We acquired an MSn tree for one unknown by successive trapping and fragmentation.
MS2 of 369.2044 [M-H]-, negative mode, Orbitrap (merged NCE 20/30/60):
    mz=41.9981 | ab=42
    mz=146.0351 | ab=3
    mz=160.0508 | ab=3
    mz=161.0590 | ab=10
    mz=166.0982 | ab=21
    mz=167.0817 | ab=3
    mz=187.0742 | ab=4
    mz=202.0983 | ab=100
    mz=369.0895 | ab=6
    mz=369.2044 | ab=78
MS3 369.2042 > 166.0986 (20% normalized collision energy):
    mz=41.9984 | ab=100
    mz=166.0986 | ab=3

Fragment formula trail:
C19H25N6O2- -(C11H13N3O)-> C8H12N3O-
1. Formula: C19H26N6O2
2. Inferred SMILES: Cc1c(CC(=O)NC2CC(=O)N(C3CC3)C2c2ccnn2C)c(C)nn1C
